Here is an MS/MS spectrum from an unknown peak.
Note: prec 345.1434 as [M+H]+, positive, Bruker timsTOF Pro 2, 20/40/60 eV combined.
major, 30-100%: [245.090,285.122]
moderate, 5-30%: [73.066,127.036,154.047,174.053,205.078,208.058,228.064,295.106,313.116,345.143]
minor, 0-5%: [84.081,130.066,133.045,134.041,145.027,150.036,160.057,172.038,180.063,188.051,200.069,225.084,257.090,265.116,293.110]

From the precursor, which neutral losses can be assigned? CH4O (methanol) to 313.116
What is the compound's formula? C16H19F3N2O3
Q: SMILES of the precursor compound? COC(C)(C)C(=O)NC1CCN(c2ccccc2C(F)(F)F)C1=O
